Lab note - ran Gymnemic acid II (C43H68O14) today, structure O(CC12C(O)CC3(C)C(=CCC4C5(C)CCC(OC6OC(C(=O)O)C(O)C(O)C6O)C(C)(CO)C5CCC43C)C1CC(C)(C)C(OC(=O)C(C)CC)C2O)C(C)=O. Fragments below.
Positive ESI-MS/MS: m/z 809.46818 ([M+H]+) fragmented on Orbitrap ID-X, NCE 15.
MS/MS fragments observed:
197.13295: 0.27 <C15H17+>
205.15878: 0.37 <C14H21O+>
207.17403: 0.37 <C14H23O+>
211.14777: 0.49 <C16H19+>
229.15920: 0.42 <C16H21O+>
359.27487: 0.30
377.28442: 0.29
417.31604: 0.74
435.32648: 1.00 <C30H43O2+>
453.33716: 0.22 <C30H45O3+>
611.35596: 0.50 <C36H51O8+>
629.36957: 0.35 <C36H53O9+>
